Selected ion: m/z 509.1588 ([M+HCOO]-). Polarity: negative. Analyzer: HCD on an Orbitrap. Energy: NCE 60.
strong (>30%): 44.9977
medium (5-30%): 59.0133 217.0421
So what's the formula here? C24H29ClO7. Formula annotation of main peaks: 217.0421 C13H10ClO-, 59.0133 C2H3O2-. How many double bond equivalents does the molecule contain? 10. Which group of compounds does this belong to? Benzene and substituted derivatives. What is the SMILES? OCC1OC(c2ccc(Cl)c(Cc3ccc(OCCOC4CC4)cc3)c2)C(O)C(O)C1O. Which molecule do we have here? Bexagliflozin.
